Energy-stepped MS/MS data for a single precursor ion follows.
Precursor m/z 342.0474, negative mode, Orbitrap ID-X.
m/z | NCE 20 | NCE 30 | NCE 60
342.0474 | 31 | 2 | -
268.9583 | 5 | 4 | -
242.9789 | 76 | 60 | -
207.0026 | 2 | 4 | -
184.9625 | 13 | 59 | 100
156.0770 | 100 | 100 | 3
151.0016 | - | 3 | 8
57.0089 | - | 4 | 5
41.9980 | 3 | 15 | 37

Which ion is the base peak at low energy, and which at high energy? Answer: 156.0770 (C6H10N3O2-) and 184.9625 (C8H3ClFS-), respectively.
1. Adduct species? [M-H]-
2. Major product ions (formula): 184.9625 C8H3ClFS-, 156.0770 C6H10N3O2-, 41.9980 CNO-
3. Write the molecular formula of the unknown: C14H15ClFN3O2S
4. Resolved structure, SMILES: C(CC)CNC(=O)NNC(=O)c1sc2cc(F)ccc2c1Cl
